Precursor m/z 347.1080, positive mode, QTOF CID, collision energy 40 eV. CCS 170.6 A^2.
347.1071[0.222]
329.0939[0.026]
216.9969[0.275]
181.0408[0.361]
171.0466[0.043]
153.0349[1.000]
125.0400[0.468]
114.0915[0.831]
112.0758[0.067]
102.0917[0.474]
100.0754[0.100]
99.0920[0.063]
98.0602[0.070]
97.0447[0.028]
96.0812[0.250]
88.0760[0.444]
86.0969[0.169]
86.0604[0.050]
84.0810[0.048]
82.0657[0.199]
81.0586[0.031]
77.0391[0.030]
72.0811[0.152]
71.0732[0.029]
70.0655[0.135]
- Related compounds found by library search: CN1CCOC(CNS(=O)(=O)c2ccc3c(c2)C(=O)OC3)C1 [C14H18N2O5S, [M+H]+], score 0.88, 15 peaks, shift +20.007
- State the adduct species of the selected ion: [M+H]+
- Mass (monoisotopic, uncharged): 346.0999
- Formula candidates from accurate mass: C14H19FN2O5S (+2.5 ppm), C14H19F5O2S (-5.4 ppm), C20H12F2N4 (-6.6 ppm), C9H17F3N6O3S (-8.0 ppm), C18H19FN2S2 (+9.7 ppm); 95 CHNOPSFCl formulas within 10 ppm
- Deduce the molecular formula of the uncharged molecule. C14H19FN2O5S
- MS2 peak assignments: 153.0349 C8H6FO2+, 125.0400 C7H6FO+, 114.0915 C6H12NO+, 102.0917 C5H12NO+, 88.0760 C4H10NO+
- Which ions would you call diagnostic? 100.0754 = methylene-morpholinium
- Annotation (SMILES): Cc1c(F)cc(C(=O)O)cc1S(=O)(=O)NCC1CN(C)CCO1
